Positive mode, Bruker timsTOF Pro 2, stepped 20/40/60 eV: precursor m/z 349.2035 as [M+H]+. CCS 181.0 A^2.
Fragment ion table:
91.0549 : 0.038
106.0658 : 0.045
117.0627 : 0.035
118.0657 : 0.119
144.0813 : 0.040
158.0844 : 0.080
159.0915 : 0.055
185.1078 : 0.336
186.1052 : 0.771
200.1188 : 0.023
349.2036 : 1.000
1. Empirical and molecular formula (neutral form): C21H24N4O
2. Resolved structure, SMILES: CC(=O)Nc1ccc(CNC(C)c2ccc(-n3ccnc3C)cc2)cc1
